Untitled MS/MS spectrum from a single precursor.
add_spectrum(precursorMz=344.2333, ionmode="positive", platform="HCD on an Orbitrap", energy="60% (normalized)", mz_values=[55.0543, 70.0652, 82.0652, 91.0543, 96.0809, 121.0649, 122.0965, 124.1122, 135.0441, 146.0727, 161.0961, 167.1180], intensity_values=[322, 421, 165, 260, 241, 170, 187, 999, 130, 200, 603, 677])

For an [M+H]+ ion, the uncharged species has mass 344.2333 - 1.0073 = 343.2260 Da.
Mass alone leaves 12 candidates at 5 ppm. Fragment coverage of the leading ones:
C20H29N3O2 +0.1 ppm, 100%
C17H30FN3O3 -3.2 ppm, 83%
C13H26FN9O +4.6 ppm, 97%
Formula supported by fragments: C20H29N3O2, +0.1 ppm, RDBE 8.
Sub-formulas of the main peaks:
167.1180 C9H15N2O+, loss of C11H15NO
161.0961 C11H13O+, loss of C9H17N3O
124.1122 C8H14N+, loss of C12H16N2O2
70.0652 C4H8N+, loss of C16H22N2O2; pyrrolinium (proline/pyrrolidine immonium)
55.0543 C4H7+, loss of C16H23N3O2
What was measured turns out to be COc1ccc(C2CCN(C(=O)NC3CCN(C4CC4)CC3)C2)cc1, i.e. C20H29N3O2.
